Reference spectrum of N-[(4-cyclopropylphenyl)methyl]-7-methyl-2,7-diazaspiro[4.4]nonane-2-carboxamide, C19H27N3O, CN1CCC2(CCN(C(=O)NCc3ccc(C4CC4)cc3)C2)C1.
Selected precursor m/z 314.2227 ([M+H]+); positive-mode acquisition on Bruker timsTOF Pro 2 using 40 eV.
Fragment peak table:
30-100%: 131.0862 [C10H11+]
5-30%: 91.0544 [C7H7+],116.0625 [C9H8+],129.0703 [C10H9+],167.1186 [C9H15N2O+]
0-5%: 115.0547 [C9H7+],124.0764 [C7H10NO+]
Collision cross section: 176.5
